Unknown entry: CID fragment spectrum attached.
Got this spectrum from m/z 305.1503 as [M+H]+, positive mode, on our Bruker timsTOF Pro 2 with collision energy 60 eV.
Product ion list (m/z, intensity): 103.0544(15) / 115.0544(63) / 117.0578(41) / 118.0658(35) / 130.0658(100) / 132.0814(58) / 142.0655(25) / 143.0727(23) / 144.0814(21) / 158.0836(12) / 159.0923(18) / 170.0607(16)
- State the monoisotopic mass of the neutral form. 304.1423
- The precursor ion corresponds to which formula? C16H21N2O4+
- Assigned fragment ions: 132.0814 C9H10N+; 130.0658 C9H8N+; 118.0658 C8H8N+; 117.0578 C8H7N+; 115.0544 C9H7+
- The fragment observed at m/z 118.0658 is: C8H8N+
- m/z 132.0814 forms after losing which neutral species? C7H11NO4
- Diagnostic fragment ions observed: 159.0923 = tryptophan immonium, 130.0658 = indolylmethyl (quinolinium)
- Formula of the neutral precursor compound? C16H20N2O4
- Count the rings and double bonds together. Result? 8
- Substructure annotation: carboxylic acid; amide; benzene ring; indole
- Proposed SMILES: c1(CC(NC(=O)COC(C)C)C(=O)O)c[nH]c2ccccc12
